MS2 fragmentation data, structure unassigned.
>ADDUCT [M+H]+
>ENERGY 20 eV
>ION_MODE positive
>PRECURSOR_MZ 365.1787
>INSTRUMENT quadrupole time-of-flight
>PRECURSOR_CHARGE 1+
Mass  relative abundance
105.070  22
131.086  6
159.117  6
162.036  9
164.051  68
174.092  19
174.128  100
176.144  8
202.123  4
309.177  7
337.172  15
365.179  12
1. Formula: C21H21FN4O
2. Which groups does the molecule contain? amide; benzene ring; piperidine; aryl fluoride
3. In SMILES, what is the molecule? Cc1ccccc1C1CCN(C(=O)c2cn(-c3ccc(F)cc3)nn2)CC1
4. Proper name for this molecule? 1-[1-(4-fluorophenyl)-1H-1,2,3-triazole-4-carbonyl]-4-(2-methylphenyl)piperidine
